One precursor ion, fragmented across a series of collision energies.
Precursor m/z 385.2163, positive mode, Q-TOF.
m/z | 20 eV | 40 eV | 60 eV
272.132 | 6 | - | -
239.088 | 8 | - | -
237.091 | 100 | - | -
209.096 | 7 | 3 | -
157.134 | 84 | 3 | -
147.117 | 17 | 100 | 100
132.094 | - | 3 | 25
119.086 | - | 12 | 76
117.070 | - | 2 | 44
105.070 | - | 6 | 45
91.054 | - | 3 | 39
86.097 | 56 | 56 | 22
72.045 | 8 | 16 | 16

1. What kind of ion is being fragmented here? [M+H]+
2. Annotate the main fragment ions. 157.134 C8H17N2O+, 147.117 C11H15+, 132.094 C10H12+, 86.097 C5H12N+, 72.045 C3H6NO+
3. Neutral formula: C19H32N2O4S
4. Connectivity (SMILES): O=S(=O)(NC(CC(C)C)C(=O)NCCO)c1c(C)c(C)c(C)c(C)c1C
